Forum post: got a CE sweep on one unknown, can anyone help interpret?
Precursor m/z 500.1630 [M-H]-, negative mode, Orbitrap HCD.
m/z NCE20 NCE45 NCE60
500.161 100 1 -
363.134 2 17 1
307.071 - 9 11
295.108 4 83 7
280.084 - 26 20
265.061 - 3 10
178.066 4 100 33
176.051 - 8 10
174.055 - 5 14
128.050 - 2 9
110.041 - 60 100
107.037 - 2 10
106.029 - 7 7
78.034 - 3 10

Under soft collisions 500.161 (C28H23FN3O5-) leads; under hard collisions 110.041 (C6H5FN-) leads.
Formula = C28H24FN3O5
Class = Organic oxygen compounds > Organooxygen compounds > Ethers
Smiles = COc1cc2nccc(Oc3ccc(NC(=O)C4(C(=O)Nc5ccc(F)cc5)CC4)cc3)c2cc1OC
Name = Cabozantinib
